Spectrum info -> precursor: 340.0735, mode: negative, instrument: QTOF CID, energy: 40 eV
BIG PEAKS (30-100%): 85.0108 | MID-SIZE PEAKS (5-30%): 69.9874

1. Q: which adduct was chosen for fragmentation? [M-H]-
2. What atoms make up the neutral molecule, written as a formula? C15H14F3N3OS
3. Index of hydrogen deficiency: 9
4. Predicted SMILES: CCc1nnsc1C(=O)NC1CC1c1ccccc1C(F)(F)F
